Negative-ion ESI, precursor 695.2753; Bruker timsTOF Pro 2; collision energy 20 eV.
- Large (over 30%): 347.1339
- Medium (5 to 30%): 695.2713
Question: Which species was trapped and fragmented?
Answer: [2M-H]-
Question: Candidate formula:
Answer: C14H19F3N4O3
Question: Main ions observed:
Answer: 347.1339 C14H18F3N4O3-
